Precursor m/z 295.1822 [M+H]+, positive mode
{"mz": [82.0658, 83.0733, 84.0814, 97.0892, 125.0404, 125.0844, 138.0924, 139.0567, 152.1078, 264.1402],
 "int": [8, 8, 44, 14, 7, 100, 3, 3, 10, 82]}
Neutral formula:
C16H23FN2O2
Give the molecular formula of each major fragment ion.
264.1402 C15H19FNO2+, 125.0844 C7H11NO+, 84.0814 C5H10N+
Identify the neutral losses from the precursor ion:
CH5N (methylamine) to 264.1402
Report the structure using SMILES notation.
CNCC1CCCN1C(=O)CCCOc1ccccc1F
Instrument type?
Bruker timsTOF Pro 2
Energy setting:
40 eV
Collision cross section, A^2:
162.9
